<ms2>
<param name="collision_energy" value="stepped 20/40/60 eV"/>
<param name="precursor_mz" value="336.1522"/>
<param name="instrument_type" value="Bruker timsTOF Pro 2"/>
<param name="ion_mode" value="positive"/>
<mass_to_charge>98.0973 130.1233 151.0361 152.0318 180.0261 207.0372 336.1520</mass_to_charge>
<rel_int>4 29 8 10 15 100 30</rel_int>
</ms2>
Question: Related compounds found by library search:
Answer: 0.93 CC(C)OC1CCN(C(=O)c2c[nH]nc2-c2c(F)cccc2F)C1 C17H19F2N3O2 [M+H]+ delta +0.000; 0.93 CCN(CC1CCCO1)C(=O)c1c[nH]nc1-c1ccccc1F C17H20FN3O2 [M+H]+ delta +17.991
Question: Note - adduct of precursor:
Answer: [M+H]+
Question: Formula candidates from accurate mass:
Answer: C17H19F2N3O2 (+1.2 ppm), C11H21N5O7 (+2.5 ppm), C22H22ClN (+2.5 ppm), C14H26ClN3O2S (+4.5 ppm), C11H22ClN7O3 (-7.0 ppm); 46 CHNOPSFCl formulas within 10 ppm
Question: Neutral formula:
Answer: C17H19F2N3O2
Question: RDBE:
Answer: 9
Question: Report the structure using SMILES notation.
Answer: COCC1(C)CCN(C(=O)c2c[nH]nc2-c2c(F)cccc2F)C1
